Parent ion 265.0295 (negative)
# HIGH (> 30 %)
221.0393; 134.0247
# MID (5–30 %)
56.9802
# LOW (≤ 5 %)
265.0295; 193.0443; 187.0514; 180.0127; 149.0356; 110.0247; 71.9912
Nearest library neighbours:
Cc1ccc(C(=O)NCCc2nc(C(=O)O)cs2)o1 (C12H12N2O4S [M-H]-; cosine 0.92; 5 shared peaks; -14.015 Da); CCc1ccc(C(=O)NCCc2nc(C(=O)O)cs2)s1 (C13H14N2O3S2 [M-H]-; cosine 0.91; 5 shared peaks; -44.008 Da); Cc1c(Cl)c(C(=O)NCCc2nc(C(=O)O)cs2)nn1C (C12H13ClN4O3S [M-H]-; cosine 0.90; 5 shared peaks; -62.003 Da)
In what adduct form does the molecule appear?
[M-H]-
Candidate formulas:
C7H13ClF2O6 (-0.4 ppm), C11H8ClFN4O (-1.1 ppm), C8H11FN2O5S (-1.9 ppm), C11H10N2O4S (+2.4 ppm), C6H5F3N6O3 (-2.8 ppm); 25 CHNOPSFCl formulas within 5 ppm
Formula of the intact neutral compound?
C11H10N2O4S
What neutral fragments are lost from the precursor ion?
CO2 (carbon dioxide) to 221.0393
Any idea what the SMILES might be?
O=C(O)c1csc(CCNC(=O)c2ccco2)n1
Instrument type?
Orbitrap ID-X
CE:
NCE 20%
